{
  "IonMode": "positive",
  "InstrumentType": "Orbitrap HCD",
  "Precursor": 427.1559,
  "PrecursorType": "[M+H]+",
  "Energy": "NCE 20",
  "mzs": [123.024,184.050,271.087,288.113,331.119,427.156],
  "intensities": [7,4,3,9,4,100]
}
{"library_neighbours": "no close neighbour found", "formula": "C25H19FN4O2", "precursor_ion": "C25H20FN4O2+", "fragments": "331.119 C19H15N4O2+; 288.113 C18H14N3O+; 271.087 C15H12FN2O2+; 184.050 C10H6N3O+; 123.024 C7H4FO+", "smiles": "C(=O)(c1ccccc1F)N1N=C(c2ccc(OC)cc2)CC1c1ccc2nccnc2c1"}
